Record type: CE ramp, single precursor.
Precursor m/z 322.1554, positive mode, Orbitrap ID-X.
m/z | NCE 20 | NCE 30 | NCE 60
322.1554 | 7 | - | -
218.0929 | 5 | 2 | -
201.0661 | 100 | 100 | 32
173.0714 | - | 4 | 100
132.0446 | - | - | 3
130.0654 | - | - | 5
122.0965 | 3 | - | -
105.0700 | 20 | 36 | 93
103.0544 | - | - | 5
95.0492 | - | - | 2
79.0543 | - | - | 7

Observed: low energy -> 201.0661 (C11H9N2O2+) base peak; high energy -> 173.0714 (C10H9N2O+) base peak.
1. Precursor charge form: [M+H]+
2. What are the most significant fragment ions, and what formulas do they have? 201.0661 C11H9N2O2+; 173.0714 C10H9N2O+; 105.0700 C8H9+
3. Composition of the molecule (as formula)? C19H19N3O2
4. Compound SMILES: CC(NC(=O)CCc1nc2ccccc2c(=O)[nH]1)c1ccccc1
